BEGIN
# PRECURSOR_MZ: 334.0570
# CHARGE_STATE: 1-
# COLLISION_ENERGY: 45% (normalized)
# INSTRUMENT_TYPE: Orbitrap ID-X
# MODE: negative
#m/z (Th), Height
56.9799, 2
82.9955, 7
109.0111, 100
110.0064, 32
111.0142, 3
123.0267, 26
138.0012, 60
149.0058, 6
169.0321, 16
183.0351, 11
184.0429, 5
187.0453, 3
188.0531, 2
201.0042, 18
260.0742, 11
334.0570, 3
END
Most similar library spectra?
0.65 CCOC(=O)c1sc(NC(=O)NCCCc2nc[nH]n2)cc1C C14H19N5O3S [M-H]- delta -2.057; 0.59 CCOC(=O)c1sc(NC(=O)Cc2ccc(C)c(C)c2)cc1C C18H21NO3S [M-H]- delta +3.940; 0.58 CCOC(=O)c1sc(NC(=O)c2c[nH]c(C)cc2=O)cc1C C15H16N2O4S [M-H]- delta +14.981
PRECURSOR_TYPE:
[M-H]-
What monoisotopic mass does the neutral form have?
335.0650
Deduce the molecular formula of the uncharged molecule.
C16H17NO3S2
Identify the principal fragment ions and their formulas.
169.0321 C8H9O2S-; 138.0012 C6H4NOS-; 123.0267 C7H7S-; 110.0064 C5H4NS-; 109.0111 C6H5S-
What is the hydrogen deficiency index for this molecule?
9
SMILES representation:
CCOC(=O)c1sc(NC(=O)CSc2ccccc2)cc1C
